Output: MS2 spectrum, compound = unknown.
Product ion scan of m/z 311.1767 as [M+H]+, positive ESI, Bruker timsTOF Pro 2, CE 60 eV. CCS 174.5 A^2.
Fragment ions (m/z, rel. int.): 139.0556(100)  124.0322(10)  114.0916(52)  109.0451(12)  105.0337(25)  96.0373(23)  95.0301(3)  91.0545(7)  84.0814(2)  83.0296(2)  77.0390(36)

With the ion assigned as [M+H]+, the free molecule has mass 311.1767 - 1.0073 = 310.1694.
Mass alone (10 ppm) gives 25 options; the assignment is C16H23FN2O3, error +0.5 ppm, RDBE 6.
Assigned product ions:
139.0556 C8H8FO+, loss of C8H16N2O2
124.0322 C7H5FO+, loss of C9H19N2O2
114.0916 C6H12NO+, loss of C10H12FNO2
109.0451 C7H6F+, loss of C9H18N2O3; fluorobenzyl
105.0337 C7H5O+, loss of C9H19FN2O2
96.0373 C6H5F+, loss of C10H19N2O3
91.0545 C7H7+, loss of C9H17FN2O3; benzyl/tropylium
77.0390 C6H5+, loss of C10H19FN2O3; phenyl
Pretty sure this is N-[(3-fluoro-4-methoxyphenyl)methyl]-N-methyl-2-[(3S)-3-methylmorpholin-4-yl]acetamide, C16H23FN2O3, SMILES COc1ccc(CN(C)C(=O)CN2CCOCC2C)cc1F.
Alternative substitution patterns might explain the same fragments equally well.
